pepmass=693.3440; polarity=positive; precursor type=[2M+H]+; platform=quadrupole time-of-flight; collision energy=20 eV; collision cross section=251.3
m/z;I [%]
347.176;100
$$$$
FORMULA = C22H22N2O2
FRAGMENTS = 347.176 C22H23N2O2+
